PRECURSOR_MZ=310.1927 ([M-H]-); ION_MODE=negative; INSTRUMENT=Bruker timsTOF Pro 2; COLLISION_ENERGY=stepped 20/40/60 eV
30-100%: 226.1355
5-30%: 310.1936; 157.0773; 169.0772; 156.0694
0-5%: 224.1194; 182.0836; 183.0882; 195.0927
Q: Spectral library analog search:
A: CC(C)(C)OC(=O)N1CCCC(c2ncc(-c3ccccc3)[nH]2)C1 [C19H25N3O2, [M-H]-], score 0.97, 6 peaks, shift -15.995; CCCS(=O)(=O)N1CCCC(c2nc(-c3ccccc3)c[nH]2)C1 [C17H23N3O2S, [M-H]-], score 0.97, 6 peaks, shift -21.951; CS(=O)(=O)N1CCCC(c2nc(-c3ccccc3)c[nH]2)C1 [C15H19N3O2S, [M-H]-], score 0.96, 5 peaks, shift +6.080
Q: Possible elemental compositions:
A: C19H25N3O (+0.7 ppm), C9H23F2N9O (+2.0 ppm), C12H22FN9 (+5.6 ppm); 16 CHNOPSFCl formulas within 10 ppm
Q: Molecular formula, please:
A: C19H25N3O
Q: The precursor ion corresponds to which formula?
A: C19H24N3O-
Q: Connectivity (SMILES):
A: CC(C)CC(=O)N1CCCC(c2nc(-c3ccccc3)c[nH]2)C1
